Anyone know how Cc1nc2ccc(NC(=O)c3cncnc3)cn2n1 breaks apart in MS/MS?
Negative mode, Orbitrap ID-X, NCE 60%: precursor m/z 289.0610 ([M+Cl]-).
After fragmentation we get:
| M/Z | abundance | ion |
| ---: | ---: | ---: |
| 41.9980 | 0.101 | CNO- |
| 77.0140 | 0.041 | C4HN2- |
| 79.0296 | 1.000 | C4H3N2- |
| 122.0354 | 0.067 | C5H4N3O- |
| 123.0200 | 0.032 |  |
| 147.0670 | 0.097 | C7H7N4- |
| 173.0461 | 0.242 | C8H5N4O- |
